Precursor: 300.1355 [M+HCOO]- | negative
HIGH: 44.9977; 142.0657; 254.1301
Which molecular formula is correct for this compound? C15H17N3O
Ring/double-bond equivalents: 9
Proposed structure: O=C(Nc1cccc2ccccc12)NC1CCNC1
Instrument: Orbitrap ID-X
Collision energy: merged NCE 15/20/60
